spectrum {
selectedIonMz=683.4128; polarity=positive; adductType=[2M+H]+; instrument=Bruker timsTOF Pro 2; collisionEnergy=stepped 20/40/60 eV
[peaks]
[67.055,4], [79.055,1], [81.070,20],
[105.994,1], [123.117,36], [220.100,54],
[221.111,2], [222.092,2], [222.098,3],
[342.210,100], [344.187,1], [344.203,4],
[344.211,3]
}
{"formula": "C18H31NO3S", "name": "N-(1-{bicyclo[2.2.1]heptan-2-yl}ethyl)-2-cyclohexylmethanesulfonylacetamide", "smiles": "CC(NC(=O)CS(=O)(=O)CC1CCCCC1)C1CC2CCC1C2"}
